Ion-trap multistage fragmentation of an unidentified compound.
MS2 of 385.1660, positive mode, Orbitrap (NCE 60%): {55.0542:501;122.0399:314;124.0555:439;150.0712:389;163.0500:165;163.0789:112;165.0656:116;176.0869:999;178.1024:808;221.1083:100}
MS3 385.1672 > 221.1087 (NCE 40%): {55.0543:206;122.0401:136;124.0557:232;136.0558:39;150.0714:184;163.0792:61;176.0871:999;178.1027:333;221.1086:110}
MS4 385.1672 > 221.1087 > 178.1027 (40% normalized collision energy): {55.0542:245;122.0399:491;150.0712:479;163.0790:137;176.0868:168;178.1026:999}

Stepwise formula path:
C20H22FN4O3+ -(C8H8N2O2)-> C12H14FN2O+ -(CHNO)-> C11H13FN+
Q: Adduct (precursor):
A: [M+H]+
Q: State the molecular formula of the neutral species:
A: C20H21FN4O3
Q: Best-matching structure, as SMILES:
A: Cn1c(=O)oc2cc(NC(=O)NCC3CCN(c4ccc(F)cc4)C3)ccc21
Q: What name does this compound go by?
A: 1-{[1-(4-fluorophenyl)pyrrolidin-3-yl]methyl}-3-(3-methyl-2-oxo-2,3-dihydro-1,3-benzoxazol-6-yl)urea
